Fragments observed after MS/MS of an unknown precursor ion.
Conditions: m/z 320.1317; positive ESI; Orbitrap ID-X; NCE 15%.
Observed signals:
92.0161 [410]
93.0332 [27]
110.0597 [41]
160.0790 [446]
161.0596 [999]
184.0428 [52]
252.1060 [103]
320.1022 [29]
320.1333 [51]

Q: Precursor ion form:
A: [M+H]+
Q: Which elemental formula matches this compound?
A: C17H21NO3S
Q: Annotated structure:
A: C1CCCC1(CNC(=O)c1ccco1)c1ccc(C(C)O)s1
Q: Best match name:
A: N-((1-(5-(1-hydroxyethyl)thiophen-2-yl)cyclopentyl)methyl)furan-2-carboxamide
